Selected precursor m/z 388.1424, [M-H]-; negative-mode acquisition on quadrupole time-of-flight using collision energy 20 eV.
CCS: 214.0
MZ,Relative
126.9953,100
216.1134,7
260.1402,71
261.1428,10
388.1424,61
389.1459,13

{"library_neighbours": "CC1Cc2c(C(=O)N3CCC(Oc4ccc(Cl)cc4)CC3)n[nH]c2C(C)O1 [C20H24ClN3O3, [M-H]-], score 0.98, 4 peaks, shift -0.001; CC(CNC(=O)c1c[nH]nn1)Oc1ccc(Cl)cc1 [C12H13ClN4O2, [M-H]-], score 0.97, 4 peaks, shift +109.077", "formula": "C20H24ClN3O3", "fragments": "260.1402 C14H18N3O2-; 216.1134 C12H14N3O-; 126.9953 C6H4ClO-", "rdbe": "10", "groups": "amide; benzene ring; piperidine; pyrazole; aryl chloride", "smiles": "CC1Cc2c(C(=O)N3CCC(Oc4ccccc4Cl)CC3)n[nH]c2C(C)O1"}
